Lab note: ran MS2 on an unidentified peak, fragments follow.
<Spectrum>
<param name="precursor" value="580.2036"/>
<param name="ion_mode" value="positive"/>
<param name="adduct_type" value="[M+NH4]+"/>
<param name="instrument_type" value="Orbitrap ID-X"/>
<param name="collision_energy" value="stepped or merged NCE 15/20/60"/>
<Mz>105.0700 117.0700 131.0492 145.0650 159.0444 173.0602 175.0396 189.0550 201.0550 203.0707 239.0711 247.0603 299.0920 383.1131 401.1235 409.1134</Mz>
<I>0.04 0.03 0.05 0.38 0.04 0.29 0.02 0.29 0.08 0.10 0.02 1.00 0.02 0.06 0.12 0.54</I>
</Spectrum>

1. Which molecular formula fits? C27H30O13
2. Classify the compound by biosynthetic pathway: Shikimates and Phenylpropanoids / Lignans
3. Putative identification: alpha-peltatin-beta-D-glucoside
4. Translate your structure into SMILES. COc1cc(C2c3cc4c(c(OC5OC(CO)C(O)C(O)C5O)c3CC3COC(=O)C32)OCO4)cc(OC)c1O
5. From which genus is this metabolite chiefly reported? Podophyllum
